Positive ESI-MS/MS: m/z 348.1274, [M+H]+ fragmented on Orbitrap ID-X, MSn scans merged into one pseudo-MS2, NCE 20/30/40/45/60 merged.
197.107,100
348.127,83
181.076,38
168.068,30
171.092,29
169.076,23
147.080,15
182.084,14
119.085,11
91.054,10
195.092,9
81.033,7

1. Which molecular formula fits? C19H17N5S
2. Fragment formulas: 197.107 C13H13N2+; 195.092 C13H11N2+; 182.084 C12H10N2+; 181.076 C12H9N2+; 171.092 C11H11N2+; 169.076 C11H9N2+; 168.068 C11H8N2+
3. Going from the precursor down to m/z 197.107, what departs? C6H5N3S
4. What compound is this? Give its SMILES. c1cnc2nc(C3CCN(c4nc5cnccc5s4)CC3)ccc2c1
